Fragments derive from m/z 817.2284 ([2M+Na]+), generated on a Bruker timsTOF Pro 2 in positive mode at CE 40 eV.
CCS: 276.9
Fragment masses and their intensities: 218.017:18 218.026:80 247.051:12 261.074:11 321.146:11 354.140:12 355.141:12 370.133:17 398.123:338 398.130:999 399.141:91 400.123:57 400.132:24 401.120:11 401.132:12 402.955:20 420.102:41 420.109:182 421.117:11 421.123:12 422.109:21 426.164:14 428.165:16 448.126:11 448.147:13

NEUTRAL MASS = 397.1209
FORMULA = C19H19N5O3S
SMILES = COc1ccc(-c2nc(C(=O)N3CCN(c4cnn(C)c4)C(=O)C3)cs2)cc1
